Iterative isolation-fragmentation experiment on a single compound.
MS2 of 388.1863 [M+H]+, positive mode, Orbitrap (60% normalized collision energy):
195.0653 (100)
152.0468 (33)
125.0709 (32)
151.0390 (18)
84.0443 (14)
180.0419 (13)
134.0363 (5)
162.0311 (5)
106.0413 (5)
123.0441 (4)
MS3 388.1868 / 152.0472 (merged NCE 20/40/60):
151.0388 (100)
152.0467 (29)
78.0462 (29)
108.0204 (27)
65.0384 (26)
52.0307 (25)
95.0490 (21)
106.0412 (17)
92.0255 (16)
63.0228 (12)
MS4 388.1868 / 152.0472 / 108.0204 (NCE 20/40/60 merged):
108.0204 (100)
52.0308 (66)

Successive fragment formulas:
C20H26N3O5+, minus C12H18N3O2 gives C8H8O3+, minus C2H4O gives C6H4O2+
Formula	C20H25N3O5
Smiles	COc1ccc(C(=O)N2CCC(Oc3cc(C)nc(C)n3)C2)c(OC)c1OC
